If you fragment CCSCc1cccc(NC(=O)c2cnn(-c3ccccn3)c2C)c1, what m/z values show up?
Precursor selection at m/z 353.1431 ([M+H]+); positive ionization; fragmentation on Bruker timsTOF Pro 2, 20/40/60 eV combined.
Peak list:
353.144 (87, C19H21N4OS+), 291.125 (999, C17H15N4O+), 186.067 (190, C10H8N3O+), 184.051 (42, C10H6N3O+), 145.041 (30), 132.045 (587, C8H6NO+), 104.050 (51, C7H6N+), 78.035 (64, C5H4N+), 77.039 (40, C6H5+)
